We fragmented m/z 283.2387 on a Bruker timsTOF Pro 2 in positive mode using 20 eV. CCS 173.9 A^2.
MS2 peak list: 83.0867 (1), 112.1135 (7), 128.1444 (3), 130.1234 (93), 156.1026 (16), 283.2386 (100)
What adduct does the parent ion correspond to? [M+H]+. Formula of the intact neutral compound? C16H30N2O2. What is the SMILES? C1(CO)CCCN(C(=O)NCC2CCCCCC2)CC1.
